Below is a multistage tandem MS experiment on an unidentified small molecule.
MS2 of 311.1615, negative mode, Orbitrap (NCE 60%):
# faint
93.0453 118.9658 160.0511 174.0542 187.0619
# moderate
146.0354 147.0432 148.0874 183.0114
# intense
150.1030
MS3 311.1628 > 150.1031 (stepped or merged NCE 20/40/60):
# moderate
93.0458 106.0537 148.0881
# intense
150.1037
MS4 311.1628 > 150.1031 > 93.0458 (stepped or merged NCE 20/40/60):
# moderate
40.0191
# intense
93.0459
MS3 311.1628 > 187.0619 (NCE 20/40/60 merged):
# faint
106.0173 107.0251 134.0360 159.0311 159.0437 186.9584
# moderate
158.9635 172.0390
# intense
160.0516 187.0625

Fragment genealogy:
C16H19N6O- -(C8H7N3O)-> C8H12N3- -(C3H7N)-> C5H5N2-
C16H19N6O- -(C7H12N2)-> C9H7N4O-
{"adduct": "[M-H]-", "formula": "C16H20N6O", "smiles": "COc1ccc2[nH]c(CN3CCC(c4ncc[nH]4)CC3)nc2n1"}
